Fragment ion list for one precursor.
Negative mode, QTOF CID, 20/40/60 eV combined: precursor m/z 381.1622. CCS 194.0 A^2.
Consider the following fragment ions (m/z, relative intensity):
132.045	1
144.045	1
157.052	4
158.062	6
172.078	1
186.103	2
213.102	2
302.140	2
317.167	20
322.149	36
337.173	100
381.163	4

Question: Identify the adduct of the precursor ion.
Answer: [M-H]-
Question: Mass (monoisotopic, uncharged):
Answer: 382.1693
Question: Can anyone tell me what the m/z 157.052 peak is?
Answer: C10H7NO-
Question: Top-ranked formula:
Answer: C22H23FN2O3
Question: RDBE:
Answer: 12
Question: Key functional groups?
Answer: carboxylic acid; methoxy; tertiary amine; benzene ring; indole; piperidine; aryl fluoride
Question: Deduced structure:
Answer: COc1ccc2[nH]cc(C3CCN(C(C(=O)O)c4ccc(F)cc4)CC3)c2c1
